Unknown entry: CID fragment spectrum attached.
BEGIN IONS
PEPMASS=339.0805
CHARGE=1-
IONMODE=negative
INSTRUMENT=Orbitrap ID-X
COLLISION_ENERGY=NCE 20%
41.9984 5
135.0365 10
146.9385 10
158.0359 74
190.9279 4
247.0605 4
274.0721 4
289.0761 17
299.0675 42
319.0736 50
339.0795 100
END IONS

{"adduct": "[M-H]-", "neutral_mass": "340.0884", "precursor_ion": "C16H9F2N6O-", "fragments": "319.0736 C16H8FN6O-; 299.0675 C16H7N6O-", "formula": "C16H10F2N6O", "groups": "aniline nitrogen, benzene ring, aryl fluoride", "smiles": "Fc1ccccc1Nc1nc2nonc2nc1Nc1ccccc1F"}
